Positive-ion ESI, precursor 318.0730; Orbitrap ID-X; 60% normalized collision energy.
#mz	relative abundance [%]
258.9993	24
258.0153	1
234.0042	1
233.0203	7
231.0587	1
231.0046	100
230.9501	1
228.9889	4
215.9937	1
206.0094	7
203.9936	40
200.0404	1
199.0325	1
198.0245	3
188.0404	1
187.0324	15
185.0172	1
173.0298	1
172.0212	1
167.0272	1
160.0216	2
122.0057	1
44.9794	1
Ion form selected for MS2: [M+H]+
Neutral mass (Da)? 317.0657
Give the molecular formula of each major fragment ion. 258.9993 C12H7N2OS2+; 231.0046 C11H7N2S2+; 187.0324 C10H7N2S+
Interpret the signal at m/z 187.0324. C10H7N2S+
Empirical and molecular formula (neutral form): C15H15N3OS2
Q: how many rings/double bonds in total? 10
Groups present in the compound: amide; pyridine; thiophene
Which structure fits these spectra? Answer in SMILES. CC(C)NC(=O)c1sc2nc(-c3cccs3)ccc2c1N
